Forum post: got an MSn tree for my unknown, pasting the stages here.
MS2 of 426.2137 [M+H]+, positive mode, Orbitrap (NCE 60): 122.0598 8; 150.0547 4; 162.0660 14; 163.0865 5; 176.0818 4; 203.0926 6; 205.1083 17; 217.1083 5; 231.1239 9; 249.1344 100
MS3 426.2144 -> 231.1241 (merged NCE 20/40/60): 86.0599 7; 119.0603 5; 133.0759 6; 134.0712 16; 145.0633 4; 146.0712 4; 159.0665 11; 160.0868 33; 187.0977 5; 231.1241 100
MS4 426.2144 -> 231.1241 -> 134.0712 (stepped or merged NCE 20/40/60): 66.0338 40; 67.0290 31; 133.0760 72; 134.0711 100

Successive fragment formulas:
C22H28N5O4+ -(C10H13NO3)-> C12H15N4O+ -(C5H7NO)-> C7H8N3+
Q: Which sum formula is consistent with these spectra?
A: C22H27N5O4
Q: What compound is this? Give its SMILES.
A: CCOc1ccc(NC(=O)Cn2c(N3CCOCC3)nc3cc(C)n(C)c3c2=O)cc1
Q: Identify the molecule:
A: 2-[5,6-DIMETHYL-2-(MORPHOLIN-4-YL)-4-OXO-3H,4H,5H-PYRROLO[3,2-D]PYRIMIDIN-3-YL]-N-(4-ETHOXYPHENYL)ACETAMIDE
